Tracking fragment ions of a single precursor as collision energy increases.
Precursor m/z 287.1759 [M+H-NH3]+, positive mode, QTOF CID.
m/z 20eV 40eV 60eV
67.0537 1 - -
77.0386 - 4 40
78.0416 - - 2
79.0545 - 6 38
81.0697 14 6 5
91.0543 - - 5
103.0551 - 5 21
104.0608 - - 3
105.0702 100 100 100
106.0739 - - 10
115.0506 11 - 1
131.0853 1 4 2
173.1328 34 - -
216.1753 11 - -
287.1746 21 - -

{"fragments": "216.1753 C15H22N+; 173.1328 C13H17+; 115.0506 C4H7N2O2+; 105.0702 C8H9+; 103.0551 C8H7+; 81.0697 C6H9+; 79.0545 C6H7+; 77.0386 C6H5+", "formula": "C17H25N3O2", "smiles": "Cc1cccc(C2(CNC(C)C(=O)NC(N)=O)CCCC2)c1", "name": "[2-({[1-(3-methylphenyl)cyclopentyl]methyl}amino)propanoyl]urea"}
